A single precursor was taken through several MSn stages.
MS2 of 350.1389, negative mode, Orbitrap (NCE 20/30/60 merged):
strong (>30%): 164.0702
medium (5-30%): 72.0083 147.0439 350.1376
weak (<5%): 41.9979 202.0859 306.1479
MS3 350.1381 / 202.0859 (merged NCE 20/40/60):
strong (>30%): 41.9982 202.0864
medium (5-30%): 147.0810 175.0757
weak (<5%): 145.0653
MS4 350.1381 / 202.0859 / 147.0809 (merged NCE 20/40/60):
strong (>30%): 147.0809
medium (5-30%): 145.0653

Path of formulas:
C21H20NO4-, minus C9H8O2 gives C12H12NO2-, minus C2HNO gives C10H11O-
Q: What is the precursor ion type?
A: [M-H]-
Q: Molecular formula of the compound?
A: C21H21NO4
Q: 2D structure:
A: Cc1cc2occ(CC(=O)NC(Cc3ccccc3)C(=O)O)c2cc1C
